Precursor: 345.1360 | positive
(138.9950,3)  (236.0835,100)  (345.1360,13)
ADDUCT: [M+H]+
NEUTRAL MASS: 344.1292
CANDIDATE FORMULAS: C19H21ClN2O2 (-1.3 ppm), C11H18FN8O2P (+3.7 ppm), C12H17F5N4O2 (+4.5 ppm); 34 CHNOPSFCl formulas within 5 ppm
FORMULA: C19H21ClN2O2
FRAGMENTS: 236.0835 C13H15ClNO+
GROUPS: amide; benzene ring; pyridine; piperidine; aryl chloride
SMILES: C1(COc2ccnc(C)c2)CCCN(C(=O)c2ccc(Cl)cc2)C1
INSTRUMENT: Orbitrap ID-X
COLLISION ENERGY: NCE 15
